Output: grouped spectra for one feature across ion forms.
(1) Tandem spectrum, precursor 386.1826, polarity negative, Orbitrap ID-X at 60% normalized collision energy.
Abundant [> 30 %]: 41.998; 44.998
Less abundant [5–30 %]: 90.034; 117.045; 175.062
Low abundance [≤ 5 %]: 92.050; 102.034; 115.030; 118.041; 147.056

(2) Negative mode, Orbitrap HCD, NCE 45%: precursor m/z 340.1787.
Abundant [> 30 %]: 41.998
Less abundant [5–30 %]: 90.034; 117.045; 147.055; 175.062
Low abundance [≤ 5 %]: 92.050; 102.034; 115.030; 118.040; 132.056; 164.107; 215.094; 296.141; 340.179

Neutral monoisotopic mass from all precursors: 341.1844 from 386.1826 as [M+HCOO]-; 341.1860 from 340.1787 as [M-H]-.
- Give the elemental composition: C18H23N5O2
- Main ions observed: from the [M-H]- precursor, 175.062 C8H7N4O-, 147.055 C8H7N2O-, 117.045 C7H5N2-, 90.034 C6H4N-, 41.998 CNO-
- What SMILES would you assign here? Cn1nnc2cc(C(=O)NC3CC(=O)N(C4CCCCC4)C3)ccc21
- Identified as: N-(1-cyclohexyl-5-oxopyrrolidin-3-yl)-1-methyl-1H-1,2,3-benzotriazole-5-carboxamide
